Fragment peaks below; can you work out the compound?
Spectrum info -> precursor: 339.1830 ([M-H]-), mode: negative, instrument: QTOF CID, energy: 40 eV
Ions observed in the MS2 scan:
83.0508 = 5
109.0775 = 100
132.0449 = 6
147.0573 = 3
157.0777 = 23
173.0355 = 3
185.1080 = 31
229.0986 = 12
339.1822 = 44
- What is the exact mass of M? 340.1899
- Any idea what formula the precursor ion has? C19H23N4O2-
- Assigned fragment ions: 229.0986 C13H13N2O2-; 185.1080 C12H13N2-; 157.0777 C10H9N2-; 132.0449 C8H6NO-; 109.0775 C6H9N2-; 83.0508 C5H7O-
- Suggest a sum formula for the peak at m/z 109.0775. C6H9N2-
- Which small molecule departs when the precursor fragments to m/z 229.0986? C6H10N2
- Identify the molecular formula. C19H24N4O2
- DBE: 10
- Which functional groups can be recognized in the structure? amide; lactam; benzene ring; pyrazole
- 2D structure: O=C1CCCCN1Cc1cccc(NC(=O)c2cc(CC)nn2C)c1
